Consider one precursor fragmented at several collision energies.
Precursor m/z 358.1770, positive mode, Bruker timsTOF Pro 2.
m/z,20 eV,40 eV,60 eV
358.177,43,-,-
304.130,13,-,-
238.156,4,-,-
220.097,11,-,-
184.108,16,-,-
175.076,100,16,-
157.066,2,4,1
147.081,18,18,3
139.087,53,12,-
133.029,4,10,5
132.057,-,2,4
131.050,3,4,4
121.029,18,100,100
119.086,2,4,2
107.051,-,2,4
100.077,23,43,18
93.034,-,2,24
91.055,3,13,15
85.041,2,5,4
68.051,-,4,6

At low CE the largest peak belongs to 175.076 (C11H11O2+); by high CE, 121.029 (C7H5O2+) is largest.
Give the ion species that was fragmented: [M+H]+
Which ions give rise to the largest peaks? 304.130 C15H18N3O4+, 220.097 C12H14NO3+, 184.108 C8H14N3O2+, 175.076 C11H11O2+, 147.081 C10H11O+, 139.087 C7H11N2O+, 133.029 C8H5O2+, 121.029 C7H5O2+
What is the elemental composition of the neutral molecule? C19H23N3O4
Structure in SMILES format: COC1CC(c2nnc(C)o2)N(C(=O)c2ccccc2OC2CCC2)C1
